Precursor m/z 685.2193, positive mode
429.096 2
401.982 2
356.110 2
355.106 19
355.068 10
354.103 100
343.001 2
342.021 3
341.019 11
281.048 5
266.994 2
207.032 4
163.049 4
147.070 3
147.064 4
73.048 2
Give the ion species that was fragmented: [2M+Na]+. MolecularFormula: C14H16F3N3O3. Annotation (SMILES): CN1CC(NC(=O)NCc2cc(F)ccc2OC(F)F)CC1=O. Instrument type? Bruker timsTOF Pro 2. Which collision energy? 40 eV. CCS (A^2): 239.1.
